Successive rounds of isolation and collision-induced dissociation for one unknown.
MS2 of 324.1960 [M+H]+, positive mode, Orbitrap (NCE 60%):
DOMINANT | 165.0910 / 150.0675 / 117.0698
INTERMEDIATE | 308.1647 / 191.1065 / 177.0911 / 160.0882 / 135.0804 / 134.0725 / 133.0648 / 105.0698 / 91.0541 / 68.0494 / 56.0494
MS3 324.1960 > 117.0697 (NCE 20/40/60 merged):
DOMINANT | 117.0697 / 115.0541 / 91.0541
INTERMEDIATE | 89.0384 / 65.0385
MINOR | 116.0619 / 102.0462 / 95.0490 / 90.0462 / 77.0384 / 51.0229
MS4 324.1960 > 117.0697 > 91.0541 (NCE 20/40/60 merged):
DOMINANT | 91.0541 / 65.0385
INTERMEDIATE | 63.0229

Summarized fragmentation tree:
C21H26NO2+ -(C12H17NO2)-> C9H9+ -(C2H2)-> C7H7+
Predicted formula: C21H25NO2. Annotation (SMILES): COc1cc2c(cc1OC)C1CC(c3ccccc3)CCN1CC2.
